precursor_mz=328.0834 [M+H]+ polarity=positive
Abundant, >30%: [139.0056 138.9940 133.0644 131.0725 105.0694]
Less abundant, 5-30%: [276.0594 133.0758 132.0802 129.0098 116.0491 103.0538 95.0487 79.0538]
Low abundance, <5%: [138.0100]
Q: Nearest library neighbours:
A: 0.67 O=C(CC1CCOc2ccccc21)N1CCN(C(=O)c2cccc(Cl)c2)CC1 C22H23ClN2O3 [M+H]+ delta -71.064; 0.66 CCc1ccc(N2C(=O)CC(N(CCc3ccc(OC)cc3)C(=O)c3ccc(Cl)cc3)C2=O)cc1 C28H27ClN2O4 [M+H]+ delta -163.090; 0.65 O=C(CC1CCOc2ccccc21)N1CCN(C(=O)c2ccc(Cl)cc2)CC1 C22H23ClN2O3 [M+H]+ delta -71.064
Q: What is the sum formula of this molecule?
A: C17H14ClN3O2
Q: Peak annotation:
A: 138.9940 C7H4ClO+; 138.0100 C7H5ClN+; 133.0758 C8H9N2+; 105.0694 C8H9+; 103.0538 C8H7+; 79.0538 C6H7+
Q: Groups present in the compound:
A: amide, benzene ring, aryl chloride
Q: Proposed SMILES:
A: Cc1ccc(-c2nonc2NC(=O)c2cccc(Cl)c2)cc1C
Q: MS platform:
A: Orbitrap ID-X
Q: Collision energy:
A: NCE 60%
